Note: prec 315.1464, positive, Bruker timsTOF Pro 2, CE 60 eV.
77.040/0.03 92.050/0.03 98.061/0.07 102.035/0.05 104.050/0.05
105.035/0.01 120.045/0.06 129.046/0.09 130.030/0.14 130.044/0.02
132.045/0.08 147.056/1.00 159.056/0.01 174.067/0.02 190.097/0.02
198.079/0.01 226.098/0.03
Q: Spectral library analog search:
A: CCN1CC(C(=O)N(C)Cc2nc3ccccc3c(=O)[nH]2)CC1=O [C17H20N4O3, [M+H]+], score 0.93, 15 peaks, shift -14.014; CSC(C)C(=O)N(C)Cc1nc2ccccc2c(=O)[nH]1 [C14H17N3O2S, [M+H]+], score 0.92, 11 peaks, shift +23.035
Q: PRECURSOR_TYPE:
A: [M+H]+
Q: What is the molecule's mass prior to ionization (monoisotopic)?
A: 314.1379
Q: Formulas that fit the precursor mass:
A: C10H20F2N4O5 (-3.4 ppm), C16H18N4O3 (+3.9 ppm), C10H19N8O2P (+7.2 ppm), C13H19F5N2O (-8.4 ppm), C13H20ClFN6 (-9.8 ppm); 40 CHNOPSFCl formulas within 10 ppm
Q: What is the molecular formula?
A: C16H18N4O3
Q: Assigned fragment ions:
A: 226.098 C13H12N3O+; 147.056 C8H7N2O+; 130.030 C8H4NO+; 129.046 C8H5N2+; 120.045 C7H6NO+; 98.061 C5H8NO+; 92.050 C6H6N+; 77.040 C6H5+
Q: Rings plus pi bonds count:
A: 10
Q: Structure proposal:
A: CN1CC(C(=O)N(C)Cc2nc3ccccc3c(=O)[nH]2)CC1=O
